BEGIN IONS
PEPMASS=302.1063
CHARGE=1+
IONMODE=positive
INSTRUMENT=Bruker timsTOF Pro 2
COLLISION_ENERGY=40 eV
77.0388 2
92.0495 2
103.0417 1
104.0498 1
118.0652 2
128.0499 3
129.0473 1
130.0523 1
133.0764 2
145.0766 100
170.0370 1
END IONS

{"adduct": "[M+H]+", "neutral_mass": "301.0982", "fragments": "145.0766 C9H9N2+", "formula": "C16H16ClN3O", "groups": "alcohol, aniline nitrogen, benzene ring, imidazole, aryl chloride", "smiles": "Cn1c(CNc2cc(CO)ccc2Cl)nc2ccccc21"}
